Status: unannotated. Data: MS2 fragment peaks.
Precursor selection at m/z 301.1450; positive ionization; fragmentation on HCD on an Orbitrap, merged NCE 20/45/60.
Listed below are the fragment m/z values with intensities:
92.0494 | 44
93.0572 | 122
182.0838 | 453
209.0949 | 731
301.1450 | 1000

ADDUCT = [M+H]+
FORMULA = C19H16N4
SMILES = c1c(NCc2cccnc2)cccc1-c1nc2ccccc2[nH]1
